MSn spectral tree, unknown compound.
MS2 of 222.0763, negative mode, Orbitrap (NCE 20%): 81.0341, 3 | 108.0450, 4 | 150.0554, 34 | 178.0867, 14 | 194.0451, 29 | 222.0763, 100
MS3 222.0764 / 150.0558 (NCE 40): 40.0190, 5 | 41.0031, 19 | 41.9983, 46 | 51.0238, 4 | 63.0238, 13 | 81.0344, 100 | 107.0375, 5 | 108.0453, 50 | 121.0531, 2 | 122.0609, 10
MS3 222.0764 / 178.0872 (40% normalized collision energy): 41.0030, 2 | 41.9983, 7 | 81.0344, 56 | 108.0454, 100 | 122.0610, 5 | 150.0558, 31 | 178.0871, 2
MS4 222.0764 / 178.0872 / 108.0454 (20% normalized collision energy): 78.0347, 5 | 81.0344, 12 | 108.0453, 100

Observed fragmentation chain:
C11H12NO4-, minus C3H4O2 gives C8H8NO2-
C11H12NO4-, minus CO2 gives C10H12NO2-, minus C4H6O gives C6H6NO-
Q: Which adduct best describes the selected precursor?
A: [M-H]-
Q: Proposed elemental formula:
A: C11H13NO4
Q: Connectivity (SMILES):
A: C(=O)(NC1(C(=O)O)CCC1)c1ccoc1C
